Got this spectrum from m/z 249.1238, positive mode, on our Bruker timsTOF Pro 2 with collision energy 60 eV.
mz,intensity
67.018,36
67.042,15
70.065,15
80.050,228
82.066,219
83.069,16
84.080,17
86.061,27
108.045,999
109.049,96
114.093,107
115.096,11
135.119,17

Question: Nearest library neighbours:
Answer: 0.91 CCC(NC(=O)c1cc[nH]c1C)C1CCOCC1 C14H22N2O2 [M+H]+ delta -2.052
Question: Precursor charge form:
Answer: [M+H-NH3]+
Question: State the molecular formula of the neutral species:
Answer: C13H19N3O3
Question: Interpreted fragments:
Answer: 114.093 C6H12NO+, 108.045 C6H6NO+, 82.066 C5H8N+, 80.050 C5H6N+, 67.018 C4H3O+
Question: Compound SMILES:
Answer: COCC1(C(N)=O)CCCN1C(=O)c1cc[nH]c1C
